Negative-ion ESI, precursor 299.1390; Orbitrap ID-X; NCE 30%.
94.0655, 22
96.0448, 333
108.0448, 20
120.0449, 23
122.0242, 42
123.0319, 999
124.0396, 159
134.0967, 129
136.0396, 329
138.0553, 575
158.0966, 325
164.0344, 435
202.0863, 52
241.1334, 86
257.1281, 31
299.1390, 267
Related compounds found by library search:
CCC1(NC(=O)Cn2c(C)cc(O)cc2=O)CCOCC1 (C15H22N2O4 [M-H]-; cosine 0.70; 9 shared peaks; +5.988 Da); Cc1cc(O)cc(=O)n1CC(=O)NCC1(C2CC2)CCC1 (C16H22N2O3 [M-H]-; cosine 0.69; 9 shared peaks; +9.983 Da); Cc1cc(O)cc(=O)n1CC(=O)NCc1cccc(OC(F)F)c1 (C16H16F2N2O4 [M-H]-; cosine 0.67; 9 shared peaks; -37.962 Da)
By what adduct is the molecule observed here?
[M-H]-
Elemental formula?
C17H20N2O3
Rings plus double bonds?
9
SMILES:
Cc1[nH]ccc(=O)c1OCC(=O)Nc1ccc(C(C)C)cc1
